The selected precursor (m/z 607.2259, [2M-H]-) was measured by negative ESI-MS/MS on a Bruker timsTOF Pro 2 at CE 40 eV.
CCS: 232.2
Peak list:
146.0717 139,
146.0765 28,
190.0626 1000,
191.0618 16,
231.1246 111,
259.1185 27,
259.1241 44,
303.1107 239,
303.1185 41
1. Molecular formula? C14H16N4O4
2. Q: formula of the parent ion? C28H31N8O8-
3. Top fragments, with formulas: 231.1246 C12H15N4O-; 146.0717 C8H8N3-
4. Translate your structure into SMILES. Cc1cc(C(=O)N2CCOCC2C(=O)O)c2cnn(C)c2n1
